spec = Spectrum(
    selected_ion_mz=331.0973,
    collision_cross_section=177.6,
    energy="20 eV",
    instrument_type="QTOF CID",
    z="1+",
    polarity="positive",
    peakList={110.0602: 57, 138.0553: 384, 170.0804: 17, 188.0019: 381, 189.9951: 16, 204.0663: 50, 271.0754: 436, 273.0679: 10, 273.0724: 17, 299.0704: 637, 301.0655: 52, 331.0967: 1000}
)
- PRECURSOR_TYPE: [M+H]+
- Neutral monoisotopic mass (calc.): 330.0886
- Deduce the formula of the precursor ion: C13H19N2O6S+
- Best-fit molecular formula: C13H18N2O6S
- Rings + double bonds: 6
- Structure, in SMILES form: CNS(=O)(=O)c1ccc(C(=O)N2CC(C)C(C(=O)OC)C2)o1
- Which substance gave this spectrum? methyl (3S,4S)-4-methyl-1-[5-(methylsulfamoyl)furan-2-carbonyl]pyrrolidine-3-carboxylate
